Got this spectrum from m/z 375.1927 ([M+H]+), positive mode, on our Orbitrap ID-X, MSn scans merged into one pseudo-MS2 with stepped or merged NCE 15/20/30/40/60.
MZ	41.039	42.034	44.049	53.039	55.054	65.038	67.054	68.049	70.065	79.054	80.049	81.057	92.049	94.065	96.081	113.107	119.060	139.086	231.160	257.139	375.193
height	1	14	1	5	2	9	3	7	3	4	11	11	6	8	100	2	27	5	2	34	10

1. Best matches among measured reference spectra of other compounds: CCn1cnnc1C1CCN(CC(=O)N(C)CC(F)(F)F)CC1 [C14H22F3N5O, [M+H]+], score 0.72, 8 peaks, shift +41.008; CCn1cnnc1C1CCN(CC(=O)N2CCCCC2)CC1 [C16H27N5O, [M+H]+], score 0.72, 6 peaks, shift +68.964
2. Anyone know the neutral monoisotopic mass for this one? 374.1855
3. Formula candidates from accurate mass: C21H22N6O (-0.2 ppm), C16H33F2O3PS (-0.5 ppm), C17H33ClF2O2S (-1.0 ppm), C20H26N2O5 (+3.3 ppm), C15H32FO7P (-4.1 ppm); 38 CHNOPSFCl formulas within 5 ppm
4. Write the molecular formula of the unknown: C21H22N6O
5. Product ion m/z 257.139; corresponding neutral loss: C7H6N2
6. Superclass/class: Benzene and substituted derivatives / N-phenylureas
7. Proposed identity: Glasdegib
8. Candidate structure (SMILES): CN1CCC(NC(=O)Nc2ccc(C#N)cc2)CC1c1nc2ccccc2[nH]1
